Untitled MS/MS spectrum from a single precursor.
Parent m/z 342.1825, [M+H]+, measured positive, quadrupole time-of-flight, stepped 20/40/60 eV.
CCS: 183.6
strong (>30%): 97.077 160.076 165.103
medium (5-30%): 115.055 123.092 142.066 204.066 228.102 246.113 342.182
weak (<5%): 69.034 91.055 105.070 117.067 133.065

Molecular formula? C19H23N3O3. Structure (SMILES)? Cc1cc(C)n(C(C)CC(=O)N2CCc3cccc(C(=O)O)c3C2)n1.
